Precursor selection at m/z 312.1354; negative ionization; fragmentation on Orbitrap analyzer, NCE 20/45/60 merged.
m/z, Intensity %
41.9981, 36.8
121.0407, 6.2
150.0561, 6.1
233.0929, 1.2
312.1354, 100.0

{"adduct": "[M-H]-", "candidate_formulas": "C17H19N3O3 (+0.1 ppm), C11H20N7O2P (+3.4 ppm), C12H19F4N3O2 (+4.3 ppm); 16 CHNOPSFCl formulas within 5 ppm", "formula": "C17H19N3O3", "diagnostic_ions": "41.9981 = cyanate", "smiles": "COc1cccc(C(=O)NCCCNC(=O)c2ccncc2)c1", "name": "N-{3-[(3-methoxybenzoyl)amino]propyl}isonicotinamide"}
